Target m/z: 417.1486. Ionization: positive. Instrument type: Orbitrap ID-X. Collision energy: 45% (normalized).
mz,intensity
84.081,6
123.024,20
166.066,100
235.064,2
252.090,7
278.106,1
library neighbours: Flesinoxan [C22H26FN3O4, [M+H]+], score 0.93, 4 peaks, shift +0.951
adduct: [M+H]+
neutral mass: 416.1415
candidate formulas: C21H22ClFN4O2 (-0.5 ppm), C16H23Cl2FN8 (+1.6 ppm), C15H23F3N2O8 (+1.6 ppm), C16H22ClF5N4O (+2.6 ppm); 94 CHNOPSFCl formulas within 5 ppm
formula: C21H22ClFN4O2
precursor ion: C21H23ClFN4O2+
diagnostic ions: 84.081 = tetrahydropyridinium (piperidine type)
class: Benzenoids > Benzene and substituted derivatives > Benzoic acids and derivatives
smiles: O=C(NCCN1CCC(n2c(=O)[nH]c3cc(Cl)ccc32)CC1)c1ccc(F)cc1
name: Halopemide
